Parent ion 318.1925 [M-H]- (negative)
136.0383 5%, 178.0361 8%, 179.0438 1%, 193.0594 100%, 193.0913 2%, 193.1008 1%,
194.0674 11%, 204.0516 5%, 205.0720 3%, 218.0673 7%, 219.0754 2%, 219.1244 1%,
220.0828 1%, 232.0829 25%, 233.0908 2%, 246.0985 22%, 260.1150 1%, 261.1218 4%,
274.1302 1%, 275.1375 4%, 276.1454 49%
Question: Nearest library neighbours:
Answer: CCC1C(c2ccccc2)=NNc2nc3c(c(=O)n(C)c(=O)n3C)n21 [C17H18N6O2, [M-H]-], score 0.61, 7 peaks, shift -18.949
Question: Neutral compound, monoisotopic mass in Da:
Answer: 319.2008
Question: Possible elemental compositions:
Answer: C11H25F4N5O (+0.8 ppm), C15H29NO6 (+0.9 ppm), C16H33NOS2 (-1.8 ppm), C16H25N5O2 (-3.3 ppm), C14H24F3N5 (+4.4 ppm); 6 CHNOPSFCl formulas within 5 ppm
Question: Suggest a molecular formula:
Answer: C16H25N5O2
Question: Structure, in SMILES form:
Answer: CC(C)n1c(NC2CCCCC2)nc2c1c(=O)n(C)c(=O)n2C
Question: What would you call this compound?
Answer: 8-(cyclohexylamino)-7-isopropyl-1,3-dimethyl-3,7-dihydro-1H-purine-2,6-dione
Question: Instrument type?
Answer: Orbitrap ID-X
Question: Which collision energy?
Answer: NCE 60%
